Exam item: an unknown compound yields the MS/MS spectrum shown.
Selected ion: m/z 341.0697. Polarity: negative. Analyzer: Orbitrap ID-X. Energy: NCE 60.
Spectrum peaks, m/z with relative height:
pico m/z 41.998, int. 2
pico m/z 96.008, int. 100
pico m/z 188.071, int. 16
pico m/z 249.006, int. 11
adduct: [M-H]-
formula: C18H15ClN2O3
name: 4-chloro-N-(1,3-dioxooctahydro-4,6-ethenocyclopropa[f]isoindol-2(1H)-yl)benzamide
smiles: N1(NC(=O)c2ccc(Cl)cc2)C(=O)C2C3C=CC(C4CC34)C2C1=O
